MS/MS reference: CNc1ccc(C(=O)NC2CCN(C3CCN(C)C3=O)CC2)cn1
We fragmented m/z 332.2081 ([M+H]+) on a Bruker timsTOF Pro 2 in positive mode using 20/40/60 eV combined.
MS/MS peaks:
80.0502|13 = C5H6N+, 107.0610|6 = C6H7N2+, 127.0872|3 = C6H11N2O+, 135.0562|100 = C7H7N2O+, 181.1345|7 = C10H17N2O+, 332.2085|50 = C17H26N5O2+
